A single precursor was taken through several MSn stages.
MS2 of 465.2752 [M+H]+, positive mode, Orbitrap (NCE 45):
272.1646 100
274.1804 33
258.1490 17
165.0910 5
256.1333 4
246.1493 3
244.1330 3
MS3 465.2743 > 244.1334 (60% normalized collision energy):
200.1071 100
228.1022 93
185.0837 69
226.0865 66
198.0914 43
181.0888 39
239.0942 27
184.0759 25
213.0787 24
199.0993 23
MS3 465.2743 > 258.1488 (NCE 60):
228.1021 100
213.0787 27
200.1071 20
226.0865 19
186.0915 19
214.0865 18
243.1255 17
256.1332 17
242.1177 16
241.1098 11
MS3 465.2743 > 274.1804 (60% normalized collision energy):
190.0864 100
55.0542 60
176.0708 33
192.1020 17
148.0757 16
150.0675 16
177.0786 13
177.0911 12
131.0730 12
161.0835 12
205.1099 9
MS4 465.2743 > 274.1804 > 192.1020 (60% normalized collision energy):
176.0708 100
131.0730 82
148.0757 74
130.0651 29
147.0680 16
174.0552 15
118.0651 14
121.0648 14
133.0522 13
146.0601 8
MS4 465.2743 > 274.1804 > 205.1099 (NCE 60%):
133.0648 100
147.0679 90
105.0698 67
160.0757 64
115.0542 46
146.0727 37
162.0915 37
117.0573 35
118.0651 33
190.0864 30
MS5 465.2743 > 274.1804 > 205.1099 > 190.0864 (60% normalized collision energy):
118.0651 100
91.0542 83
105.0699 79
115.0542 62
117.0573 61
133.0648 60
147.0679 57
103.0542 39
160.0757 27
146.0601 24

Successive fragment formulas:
C28H37N2O4+ -(C13H19NO2)-> C15H18NO2+
C28H37N2O4+ -(C12H17NO2)-> C16H20NO2+
C28H37N2O4+ -(C11H13NO2)-> C17H24NO2+ -(C6H10)-> C11H14NO2+
C28H37N2O4+ -(C11H13NO2)-> C17H24NO2+ -(C5H9)-> C12H15NO2+ -(CH3)-> C11H12NO2+
formula: C28H36N2O4
smiles: CCC1CN2CCc3cc(OC)c(OC)cc3C2CC1CC1=NCCc2cc(O)c(OC)cc21
name: Psychotrine
